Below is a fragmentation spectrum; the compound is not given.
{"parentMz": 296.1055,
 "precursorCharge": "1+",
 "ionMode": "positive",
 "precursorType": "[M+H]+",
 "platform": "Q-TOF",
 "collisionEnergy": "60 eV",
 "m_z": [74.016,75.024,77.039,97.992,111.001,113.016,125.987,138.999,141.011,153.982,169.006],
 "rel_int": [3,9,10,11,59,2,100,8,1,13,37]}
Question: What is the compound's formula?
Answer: C15H18ClNO3
Question: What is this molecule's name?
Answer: 1-(4-chloro-2-methoxybenzoyl)-6-oxa-1-azaspiro[3.5]nonane
Question: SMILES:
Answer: COc1cc(Cl)ccc1C(=O)N1CCC12CCCOC2
